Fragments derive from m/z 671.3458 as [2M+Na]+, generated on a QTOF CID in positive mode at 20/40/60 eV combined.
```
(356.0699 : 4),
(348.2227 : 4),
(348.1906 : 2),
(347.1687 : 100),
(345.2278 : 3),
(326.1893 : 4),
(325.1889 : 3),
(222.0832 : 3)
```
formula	C15H24N4O4
